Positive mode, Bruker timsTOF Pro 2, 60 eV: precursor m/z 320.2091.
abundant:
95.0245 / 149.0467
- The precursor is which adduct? [M+H]+
- Which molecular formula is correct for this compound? C16H25N5O2
- Contained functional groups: amide; pyrazole
- Inferred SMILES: CC(C)CC(CC(C)C)NC(=O)Cn1ncn2nccc2c1=O
